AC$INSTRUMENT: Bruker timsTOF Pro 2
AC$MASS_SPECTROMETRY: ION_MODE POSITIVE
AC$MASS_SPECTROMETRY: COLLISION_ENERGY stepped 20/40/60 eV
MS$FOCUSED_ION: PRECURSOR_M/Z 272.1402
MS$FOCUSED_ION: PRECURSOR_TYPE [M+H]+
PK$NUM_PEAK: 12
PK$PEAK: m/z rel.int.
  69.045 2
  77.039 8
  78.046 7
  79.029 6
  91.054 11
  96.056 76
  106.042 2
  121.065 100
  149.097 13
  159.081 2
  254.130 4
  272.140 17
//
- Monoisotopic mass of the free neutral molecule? 271.1321
- Which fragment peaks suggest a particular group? 121.065 = methoxybenzyl; 91.054 = benzyl/tropylium; 77.039 = phenyl
- Determine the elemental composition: C15H17N3O2
- double_bond_equivalents: 9
- Deduced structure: COc1ccc(CC(C)C(=O)Nc2cnccn2)cc1
